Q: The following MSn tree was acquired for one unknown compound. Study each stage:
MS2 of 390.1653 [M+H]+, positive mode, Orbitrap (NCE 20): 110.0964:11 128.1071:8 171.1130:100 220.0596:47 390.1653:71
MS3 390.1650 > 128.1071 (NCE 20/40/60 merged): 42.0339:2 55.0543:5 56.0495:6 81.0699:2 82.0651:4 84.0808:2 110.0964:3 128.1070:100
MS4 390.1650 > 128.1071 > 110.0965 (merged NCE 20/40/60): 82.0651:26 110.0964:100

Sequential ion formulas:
C20H25FN3O2S+ -(C13H11FN2OS)-> C7H14NO+ -(H2O)-> C7H12N+
FORMULA	C20H24FN3O2S
SMILES	CC(C)(NC(=O)OC1CN2CCC1CC2)c1csc(-c2ccc(F)cc2)n1
NAME	Ibiglustat
